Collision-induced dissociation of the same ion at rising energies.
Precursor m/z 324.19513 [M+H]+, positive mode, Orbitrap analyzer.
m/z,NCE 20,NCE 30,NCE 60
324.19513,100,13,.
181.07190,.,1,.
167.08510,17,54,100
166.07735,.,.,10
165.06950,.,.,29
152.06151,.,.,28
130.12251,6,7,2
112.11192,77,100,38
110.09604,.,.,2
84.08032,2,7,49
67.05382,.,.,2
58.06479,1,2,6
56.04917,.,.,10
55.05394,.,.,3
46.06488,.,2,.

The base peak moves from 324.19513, C21H26NO2+, at the lowest energy to 167.08510, C13H11+, at the highest.
Formula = C21H25NO2
Class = Benzenoids > Benzene and substituted derivatives > Diphenylmethanes
Smiles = CCN1CCCC(OC(=O)C(c2ccccc2)c2ccccc2)C1
Name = piperidolate
